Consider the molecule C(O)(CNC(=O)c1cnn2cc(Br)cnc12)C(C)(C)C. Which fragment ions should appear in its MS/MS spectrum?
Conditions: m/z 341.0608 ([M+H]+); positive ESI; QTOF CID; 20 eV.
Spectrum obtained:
[223.946;100 <C7H3BrN3O+>,341.061;29 <C13H18BrN4O2+>,252.972;29 <C8H6BrN4O+>,323.050;13 <C13H16BrN4O+>,240.973;10 <C7H6BrN4O+>,241.957;3]
Ion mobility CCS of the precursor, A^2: 170.6
